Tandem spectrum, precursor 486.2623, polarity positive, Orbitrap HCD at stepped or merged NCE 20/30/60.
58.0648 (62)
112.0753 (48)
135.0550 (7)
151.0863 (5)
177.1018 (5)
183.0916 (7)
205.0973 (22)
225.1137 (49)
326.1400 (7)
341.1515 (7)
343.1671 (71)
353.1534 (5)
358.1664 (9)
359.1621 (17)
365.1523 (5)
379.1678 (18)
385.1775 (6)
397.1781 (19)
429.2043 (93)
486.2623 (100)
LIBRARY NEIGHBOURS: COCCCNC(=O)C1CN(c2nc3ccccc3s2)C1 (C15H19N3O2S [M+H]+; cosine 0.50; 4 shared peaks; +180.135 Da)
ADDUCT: [M+H]+
NEUTRAL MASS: 485.2539
CANDIDATE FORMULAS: C27H31N7O2 (+2.3 ppm), C20H41Cl2N5O4 (+3.0 ppm), C23H37ClFN5O3 (-3.9 ppm); 67 CHNOPSFCl formulas within 5 ppm
FORMULA: C27H31N7O2
FRAGMENTS: 429.2043 C24H25N6O2+, 397.1781 C23H21N6O+, 379.1678 C23H19N6+, 358.1664 C21H20N5O+, 343.1671 C20H19N6+, 225.1137 C13H13N4+, 205.0973 C11H13N2O2+, 58.0648 C3H8N+
CLASS: Benzene and substituted derivatives / Anilides
GROUPS: amide, methoxy, secondary amine, aniline nitrogen, benzene ring, indole, pyrimidine
SMILES: C=CC(=O)Nc1cc(Nc2nccc(-c3cn(C)c4ccccc34)n2)c(OC)cc1N(C)CCNC
